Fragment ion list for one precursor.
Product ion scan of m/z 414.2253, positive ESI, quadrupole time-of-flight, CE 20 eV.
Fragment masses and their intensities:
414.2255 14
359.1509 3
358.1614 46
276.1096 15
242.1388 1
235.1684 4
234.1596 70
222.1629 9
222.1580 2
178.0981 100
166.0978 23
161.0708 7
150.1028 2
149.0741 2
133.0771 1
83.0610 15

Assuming [M+H]+, subtracting the adduct gives 414.2253 - 1.0073 = 413.2180 Da for the neutral.
Tolerance 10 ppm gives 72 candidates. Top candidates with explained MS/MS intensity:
C20H27N7O3 +1.2 ppm, 98%
C18H29F2N7S +1.7 ppm, 99%
C20H35N3O2S2 +2.3 ppm, 99%
Fragment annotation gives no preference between C20H27N7O3 and C18H29F2N7S; C20H27N7O3 is the formula (+1.2 ppm, RDBE 11).
Fragment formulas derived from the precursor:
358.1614 C16H20N7O3+, loss of butene (C4H8)
276.1096 C12H14N5O3+, loss of C8H14N2
234.1596 C13H20N3O+, loss of C7H8N4O2
178.0981 C9H12N3O+, loss of C11H16N4O2
166.0978 C8H12N3O+, loss of C12H16N4O2
161.0708 C9H9N2O+, loss of C11H19N5O2
83.0610 C4H7N2+, loss of C16H21N5O3
Formula C20H27N7O3 - structure Cn1cc(C2C(CNc3c(C#N)c(=O)n(C)c(=O)n3C)CC(=O)N2C(C)(C)C)cn1.
Stereochemistry: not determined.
